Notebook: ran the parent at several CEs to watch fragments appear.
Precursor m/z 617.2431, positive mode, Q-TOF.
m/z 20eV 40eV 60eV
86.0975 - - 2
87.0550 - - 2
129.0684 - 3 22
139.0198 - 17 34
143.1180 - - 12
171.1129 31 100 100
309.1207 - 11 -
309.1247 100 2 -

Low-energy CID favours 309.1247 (C15H18FN2O4+), whereas high-energy CID favours 171.1129 (C8H15N2O2+).
ADDUCT	[2M+H]+
FRAGMENTS	309.1247 C15H18FN2O4+, 171.1129 C8H15N2O2+, 143.1180 C7H15N2O+
FORMULA	C15H17FN2O4
SMILES	CCCN(C(=O)c1c(O)cccc1F)C1CC(=O)N(C)C1=O
NAME	2-fluoro-6-hydroxy-N-(1-methyl-2,5-dioxopyrrolidin-3-yl)-N-propylbenzamide
